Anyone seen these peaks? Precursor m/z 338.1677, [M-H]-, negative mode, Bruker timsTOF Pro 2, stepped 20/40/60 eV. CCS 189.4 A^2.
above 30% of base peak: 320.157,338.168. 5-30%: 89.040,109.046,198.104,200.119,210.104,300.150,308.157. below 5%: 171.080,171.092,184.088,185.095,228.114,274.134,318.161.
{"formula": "C20H22FN3O", "groups": "alcohol, benzene ring, pyrazole, aryl fluoride", "smiles": "n1(CCO)nc(-c2ccccc2C)cc1NCc1cccc(C)c1F"}
